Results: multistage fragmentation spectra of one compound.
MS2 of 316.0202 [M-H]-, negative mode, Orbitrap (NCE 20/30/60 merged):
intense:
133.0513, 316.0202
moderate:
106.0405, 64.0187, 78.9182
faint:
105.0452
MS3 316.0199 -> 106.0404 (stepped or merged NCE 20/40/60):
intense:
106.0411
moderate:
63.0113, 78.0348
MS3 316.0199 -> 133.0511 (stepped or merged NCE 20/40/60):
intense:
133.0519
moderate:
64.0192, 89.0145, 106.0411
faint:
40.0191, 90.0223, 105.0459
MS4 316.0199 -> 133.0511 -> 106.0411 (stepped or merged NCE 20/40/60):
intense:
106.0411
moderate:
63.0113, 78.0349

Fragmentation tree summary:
C13H11BrN5- -(C7H6BrN)-> C6H5N4- -(CHN)-> C5H4N3-
Elemental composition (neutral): C13H12BrN5
Proposed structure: Cc1nnc2ccc(NCc3ccc(Br)cc3)nn12
Assigned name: N-[(4-bromophenyl)methyl]-3-methyl-[1,2,4]triazolo[4,3-b]pyridazin-6-amine
